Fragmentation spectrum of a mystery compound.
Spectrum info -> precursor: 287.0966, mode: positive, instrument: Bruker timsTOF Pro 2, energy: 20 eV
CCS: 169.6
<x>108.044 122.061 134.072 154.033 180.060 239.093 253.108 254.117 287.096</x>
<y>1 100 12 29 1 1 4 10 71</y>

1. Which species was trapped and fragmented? [M+H]+
2. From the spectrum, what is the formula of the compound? C14H14N4OS
3. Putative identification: 3-{[(6-methoxypyridin-3-yl)methyl]sulfanyl}-5,6-dimethylpyridazine-4-carbonitrile
4. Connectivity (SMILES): COc1ccc(CSc2nnc(C)c(C)c2C#N)cn1
